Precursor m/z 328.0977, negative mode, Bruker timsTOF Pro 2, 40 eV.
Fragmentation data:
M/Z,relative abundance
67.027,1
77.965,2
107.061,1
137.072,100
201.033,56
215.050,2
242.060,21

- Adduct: [M-H]-
- m/z 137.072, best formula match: C7H9N2O-
- Candidate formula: C13H19N3O5S
- rdbe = 6
- Functional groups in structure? carboxylic acid, sulfonamide, pyrazole
- Which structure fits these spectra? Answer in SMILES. C=C(C)CC(NS(=O)(=O)c1cnn(C2CCOC2)c1)C(=O)O
